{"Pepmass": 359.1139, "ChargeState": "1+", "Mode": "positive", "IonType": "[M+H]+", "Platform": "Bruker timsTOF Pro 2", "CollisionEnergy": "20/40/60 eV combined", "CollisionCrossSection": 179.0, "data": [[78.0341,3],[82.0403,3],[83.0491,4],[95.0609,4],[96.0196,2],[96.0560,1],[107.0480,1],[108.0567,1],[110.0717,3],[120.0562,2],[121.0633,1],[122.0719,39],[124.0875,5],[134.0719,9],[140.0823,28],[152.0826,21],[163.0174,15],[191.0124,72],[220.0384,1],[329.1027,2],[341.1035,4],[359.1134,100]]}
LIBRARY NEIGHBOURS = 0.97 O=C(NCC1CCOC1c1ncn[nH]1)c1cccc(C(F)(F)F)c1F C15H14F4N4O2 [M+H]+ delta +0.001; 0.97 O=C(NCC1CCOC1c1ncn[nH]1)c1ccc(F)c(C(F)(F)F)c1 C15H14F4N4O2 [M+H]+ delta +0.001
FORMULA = C15H14F4N4O2
NEUTRAL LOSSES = H2O (water) to 341.1035
GROUPS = amide; benzene ring; trifluoromethyl; aryl fluoride
SMILES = O=C(NCC1CCOC1c1ncn[nH]1)c1cc(C(F)(F)F)ccc1F
NAME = 2-fluoro-N-{[(2S,3S)-2-(1H-1,2,4-triazol-5-yl)oxolan-3-yl]methyl}-5-(trifluoromethyl)benzamide
